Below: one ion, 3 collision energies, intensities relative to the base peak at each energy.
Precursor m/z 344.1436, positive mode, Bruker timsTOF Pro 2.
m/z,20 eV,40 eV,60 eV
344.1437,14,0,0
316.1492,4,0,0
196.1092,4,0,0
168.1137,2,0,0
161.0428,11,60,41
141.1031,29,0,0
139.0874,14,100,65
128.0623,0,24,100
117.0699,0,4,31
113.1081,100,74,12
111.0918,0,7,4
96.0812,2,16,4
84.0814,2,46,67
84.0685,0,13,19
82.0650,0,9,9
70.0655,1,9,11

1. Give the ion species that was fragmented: [M+H]+
2. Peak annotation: 161.0428 C10H9S+, 141.1031 C7H13N2O+, 139.0874 C7H11N2O+, 113.1081 C6H13N2+, 96.0812 C6H10N+, 84.0814 C5H10N+, 84.0685 C4H8N2+, 70.0655 C4H8N+
3. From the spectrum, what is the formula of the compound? C18H21N3O2S
4. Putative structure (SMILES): C(Cc1csc2ccccc12)NC(=O)N1CCN(C2CC2)C(=O)C1
5. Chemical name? N-[2-(1-benzothiophen-3-yl)ethyl]-4-cyclopropyl-3-oxopiperazine-1-carboxamide
